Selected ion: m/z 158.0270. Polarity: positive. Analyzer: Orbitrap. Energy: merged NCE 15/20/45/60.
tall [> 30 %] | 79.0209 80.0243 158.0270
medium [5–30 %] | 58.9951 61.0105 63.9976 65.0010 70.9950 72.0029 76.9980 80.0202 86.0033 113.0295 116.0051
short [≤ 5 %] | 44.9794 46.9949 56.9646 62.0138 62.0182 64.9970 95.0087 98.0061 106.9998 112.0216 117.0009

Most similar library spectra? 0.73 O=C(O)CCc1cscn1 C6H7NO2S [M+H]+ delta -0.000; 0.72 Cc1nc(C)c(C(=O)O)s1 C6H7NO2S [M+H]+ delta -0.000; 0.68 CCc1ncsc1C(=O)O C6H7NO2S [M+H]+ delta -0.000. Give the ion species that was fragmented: [M+H]+. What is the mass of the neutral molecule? 157.0197. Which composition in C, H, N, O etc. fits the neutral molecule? C6H7NO2S. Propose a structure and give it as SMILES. Cc1ncc(CC(=O)O)s1.
